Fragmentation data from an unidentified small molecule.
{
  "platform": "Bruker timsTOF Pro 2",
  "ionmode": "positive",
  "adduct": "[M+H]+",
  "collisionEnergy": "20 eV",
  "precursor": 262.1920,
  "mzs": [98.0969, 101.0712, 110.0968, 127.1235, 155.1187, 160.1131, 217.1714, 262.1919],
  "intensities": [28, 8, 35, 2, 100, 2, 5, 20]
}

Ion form [M+H]+; neutral M computed as 262.1920 - 1.0073 = 261.1847.
5 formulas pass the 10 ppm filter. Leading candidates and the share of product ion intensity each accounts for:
C12H24FN3O2 -2.0 ppm, 99%
C15H23N3O +2.3 ppm, 100%
C13H28NO2P -4.0 ppm, 38%
C8H20FN9 +8.2 ppm, 93%
Candidate C15H23N3O preferred (+2.3 ppm, RDBE 6); candidates such as C12H24FN3O2 achieve the same coverage only with more heteroatom kinds.
Fragment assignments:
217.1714 C14H21N2+, loss of formamide (or NH3 + CO) (CH3NO)
155.1187 C8H15N2O+, loss of C7H9N
110.0968 C7H12N+, loss of C8H12N2O
101.0712 C4H9N2O+, loss of C11H15N
98.0969 C6H12N+, loss of C9H12N2O
Substructure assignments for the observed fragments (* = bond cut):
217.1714 *C(C)N1CCC(Nc2ccccc2C)CC1
155.1187 *C1CCN(C(C)C(N)=O)CC1
110.0968 *C1CCN(C(*)C)CC1
These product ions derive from Cc1ccccc1NC1CCN(C(C)C(N)=O)CC1, molecular formula C15H23N3O.
